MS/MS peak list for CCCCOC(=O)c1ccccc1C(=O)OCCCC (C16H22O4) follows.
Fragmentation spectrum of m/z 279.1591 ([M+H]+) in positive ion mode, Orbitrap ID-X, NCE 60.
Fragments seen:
strong (>30%): 121.0283 149.0232
medium (5-30%): 57.0697 65.0384 93.0333 111.0439
